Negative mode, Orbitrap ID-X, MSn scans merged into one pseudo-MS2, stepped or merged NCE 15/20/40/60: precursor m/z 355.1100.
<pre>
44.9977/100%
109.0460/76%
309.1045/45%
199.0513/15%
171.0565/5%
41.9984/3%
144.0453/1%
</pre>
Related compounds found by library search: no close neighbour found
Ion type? [M+HCOO]-
Possible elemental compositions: C18H15FN2O2 (+0.1 ppm), C8H13F3N8O2 (+1.4 ppm), C10H19FN4O4S (+2.2 ppm), C15H16F2N2O3 (-3.6 ppm); 24 CHNOPSFCl formulas within 5 ppm
Give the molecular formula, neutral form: C18H15FN2O2
Major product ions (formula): 309.1045 C18H14FN2O2-, 199.0513 C11H7N2O2-, 109.0460 C7H6F-
Peaks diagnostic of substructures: 41.9984 = cyanate
Connectivity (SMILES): O=C(Cc1ccc(F)cc1)NCc1ccc(-c2ccoc2)nc1
